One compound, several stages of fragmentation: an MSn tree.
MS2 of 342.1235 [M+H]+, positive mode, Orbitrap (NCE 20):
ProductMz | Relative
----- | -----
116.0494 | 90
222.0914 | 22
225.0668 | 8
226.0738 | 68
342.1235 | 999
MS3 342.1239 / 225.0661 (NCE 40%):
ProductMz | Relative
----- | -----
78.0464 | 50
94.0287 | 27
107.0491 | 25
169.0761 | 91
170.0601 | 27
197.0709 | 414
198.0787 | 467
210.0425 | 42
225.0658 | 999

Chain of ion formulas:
C21H16N3O2+, minus C8H7N gives C13H9N2O2+
FORMULA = C21H15N3O2
SMILES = Cc1ccc2c(c1)N(Cc1ccc(C#N)cc1)C(=O)c1cccnc1O2
